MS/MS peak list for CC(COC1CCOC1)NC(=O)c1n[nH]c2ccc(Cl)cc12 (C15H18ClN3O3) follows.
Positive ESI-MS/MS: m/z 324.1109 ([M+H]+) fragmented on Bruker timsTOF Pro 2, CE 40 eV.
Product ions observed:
236.0584 13% = C11H11ClN3O+
179.0015 95% = C8H4ClN2O+
178.0172 100% = C8H5ClN3+
123.9958 4%
122.9996 3%
71.0494 3% = C4H7O+
